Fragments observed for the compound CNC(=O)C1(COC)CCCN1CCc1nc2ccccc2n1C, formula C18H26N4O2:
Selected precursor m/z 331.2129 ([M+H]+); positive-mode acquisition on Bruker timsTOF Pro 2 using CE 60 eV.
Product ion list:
strong (>30%): 82.066 114.092
medium (5-30%): 85.066
weak (<5%): 67.042 80.050 86.061 110.061
CCS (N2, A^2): 179.6
